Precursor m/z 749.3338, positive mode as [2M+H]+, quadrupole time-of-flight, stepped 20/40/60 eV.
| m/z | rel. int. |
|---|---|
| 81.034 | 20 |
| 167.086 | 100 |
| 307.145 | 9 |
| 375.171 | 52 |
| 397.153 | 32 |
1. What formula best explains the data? C23H22N2O3
2. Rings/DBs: 14
3. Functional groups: amide, lactam, benzene ring, furan
4. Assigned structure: O=C(NC(c1ccccc1)c1ccccc1)C1CC(=O)N(Cc2ccco2)C1
